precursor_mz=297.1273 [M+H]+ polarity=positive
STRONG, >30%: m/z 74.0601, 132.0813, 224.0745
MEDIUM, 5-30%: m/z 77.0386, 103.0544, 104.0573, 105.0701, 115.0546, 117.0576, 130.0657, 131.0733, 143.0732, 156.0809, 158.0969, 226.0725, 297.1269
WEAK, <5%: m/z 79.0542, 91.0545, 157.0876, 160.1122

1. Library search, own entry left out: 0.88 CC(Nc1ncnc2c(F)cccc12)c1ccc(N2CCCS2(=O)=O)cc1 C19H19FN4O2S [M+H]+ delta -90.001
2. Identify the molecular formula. C14H20N2O3S
3. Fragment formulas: 224.0745 C11H14NO2S+, 132.0813 C9H10N+, 74.0601 C3H8NO+
4. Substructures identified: amide; aniline nitrogen; sulfonamide; benzene ring
5. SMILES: CC(=O)N(C)C(C)c1cccc(N2CCCS2(=O)=O)c1
6. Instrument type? Bruker timsTOF Pro 2
7. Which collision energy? 20/40/60 eV combined
8. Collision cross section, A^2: 161.6
